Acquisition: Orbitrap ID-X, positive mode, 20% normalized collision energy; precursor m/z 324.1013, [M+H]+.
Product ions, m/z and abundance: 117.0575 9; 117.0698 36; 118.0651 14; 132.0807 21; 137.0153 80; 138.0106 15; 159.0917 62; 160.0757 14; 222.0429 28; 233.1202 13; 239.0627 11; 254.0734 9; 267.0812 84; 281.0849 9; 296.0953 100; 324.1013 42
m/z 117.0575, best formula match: C8H7N+. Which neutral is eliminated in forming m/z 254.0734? CH2N4. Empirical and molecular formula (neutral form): C17H14ClN5. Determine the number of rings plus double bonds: 13. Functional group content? benzene ring; aryl chloride. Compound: 5-(4-chlorophenyl)-7-(4-methylphenyl)-4,7-dihydrotetraazolo[1,5-a]pyrimidine. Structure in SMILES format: Cc1ccc(C2C=C(c3ccc(Cl)cc3)Nc3nnnn32)cc1.
